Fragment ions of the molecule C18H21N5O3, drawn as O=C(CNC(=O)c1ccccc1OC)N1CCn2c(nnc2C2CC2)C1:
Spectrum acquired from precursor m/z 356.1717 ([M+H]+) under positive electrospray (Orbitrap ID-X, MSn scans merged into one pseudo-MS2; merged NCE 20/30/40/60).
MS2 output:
44.049 → 0.02, 51.023 → 0.18, 53.039 → 0.04, 54.046 → 0.03, 56.049 → 0.09, 63.023 → 0.08, 64.031 → 0.06, 68.049 → 0.10, 77.038 → 0.11, 79.054 → 0.04, 92.026 → 0.30, 95.049 → 0.49, 105.033 → 0.02, 105.045 → 0.08, 135.044 → 1.00, 140.082 → 0.06, 165.113 → 0.49, 192.065 → 0.05, 194.115 → 0.04, 356.171 → 0.23
